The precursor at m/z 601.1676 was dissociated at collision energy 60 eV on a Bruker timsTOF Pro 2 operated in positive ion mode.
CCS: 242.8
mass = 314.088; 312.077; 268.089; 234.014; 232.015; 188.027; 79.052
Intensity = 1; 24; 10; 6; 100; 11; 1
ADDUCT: [2M+Na]+
FORMULA: C14H15N3O2S
PRECURSOR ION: C28H30N6NaO4S2+
GROUPS: ester, pyrazole, thiazole
SMILES: Cn1cc(-c2nc(C(=O)OC3(C4CC4)CC3)cs2)cn1
